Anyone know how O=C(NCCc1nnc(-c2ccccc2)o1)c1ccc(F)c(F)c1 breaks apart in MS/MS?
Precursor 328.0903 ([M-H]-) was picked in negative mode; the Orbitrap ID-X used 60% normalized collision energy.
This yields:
41.9980, 1000 <CNO->
89.0391, 86
113.0203, 53 <C6H3F2->
117.0452, 224 <C7H5N2->
159.0557, 32 <C9H7N2O->
